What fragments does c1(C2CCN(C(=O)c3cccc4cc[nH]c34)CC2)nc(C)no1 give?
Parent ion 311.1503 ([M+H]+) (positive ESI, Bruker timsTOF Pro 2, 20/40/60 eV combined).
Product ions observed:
<peaks>
89.039 = 7
116.050 = 58 C8H6N+
144.045 = 100 C9H6NO+
311.151 = 3 C17H19N4O2+
</peaks>
